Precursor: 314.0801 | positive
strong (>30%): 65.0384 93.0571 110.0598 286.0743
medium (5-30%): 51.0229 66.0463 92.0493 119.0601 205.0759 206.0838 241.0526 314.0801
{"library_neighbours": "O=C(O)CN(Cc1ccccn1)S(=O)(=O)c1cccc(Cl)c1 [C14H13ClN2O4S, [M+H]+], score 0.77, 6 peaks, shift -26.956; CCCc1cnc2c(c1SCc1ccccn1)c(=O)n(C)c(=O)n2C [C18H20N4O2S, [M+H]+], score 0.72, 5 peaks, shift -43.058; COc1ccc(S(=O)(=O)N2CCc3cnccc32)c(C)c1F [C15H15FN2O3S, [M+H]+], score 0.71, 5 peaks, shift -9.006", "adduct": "[M+H]+", "formula": "C15H12ClN5O", "precursor_ion": "C15H13ClN5O+", "rdbe": "12", "groups": "amide, benzene ring, pyridine, aryl chloride", "smiles": "O=C(NCc1ccccn1)c1cn(-c2cccc(Cl)c2)nn1", "instrument": "Orbitrap ID-X, MSn scans merged into one pseudo-MS2", "collision_energy": "stepped or merged NCE 20/30/40/60"}
